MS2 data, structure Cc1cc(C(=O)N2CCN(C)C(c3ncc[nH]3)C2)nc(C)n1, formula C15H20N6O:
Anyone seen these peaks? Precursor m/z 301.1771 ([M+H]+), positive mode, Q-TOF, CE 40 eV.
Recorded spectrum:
strong (>30%): 98.084
medium (5-30%): 233.141 97.076 83.060
weak (<5%): 190.098 176.081 69.044 107.060 192.113 82.065
Collision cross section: 169.0
